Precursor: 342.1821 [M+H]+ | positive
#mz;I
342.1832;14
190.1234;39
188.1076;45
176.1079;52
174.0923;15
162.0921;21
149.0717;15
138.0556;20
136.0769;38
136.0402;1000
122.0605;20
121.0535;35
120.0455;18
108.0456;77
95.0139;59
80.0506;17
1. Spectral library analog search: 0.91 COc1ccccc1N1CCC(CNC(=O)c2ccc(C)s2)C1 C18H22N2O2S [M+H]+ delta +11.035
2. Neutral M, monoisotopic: 341.1739
3. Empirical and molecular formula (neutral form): C19H23N3O3
4. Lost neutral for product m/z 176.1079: C8H10N2O2
5. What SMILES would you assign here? COc1ccc(C(=O)NCC2CCN(c3ccccc3OC)C2)cn1
6. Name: 6-methoxy-N-{[1-(2-methoxyphenyl)pyrrolidin-3-yl]methyl}pyridine-3-carboxamide
7. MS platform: Bruker timsTOF Pro 2
8. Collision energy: 40 eV
9. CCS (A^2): 184.3
